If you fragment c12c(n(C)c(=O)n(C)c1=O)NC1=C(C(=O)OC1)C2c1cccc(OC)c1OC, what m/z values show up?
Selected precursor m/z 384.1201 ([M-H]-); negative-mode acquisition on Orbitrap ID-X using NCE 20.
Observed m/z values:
strong (>30%): 384.118
medium (5-30%): 246.050
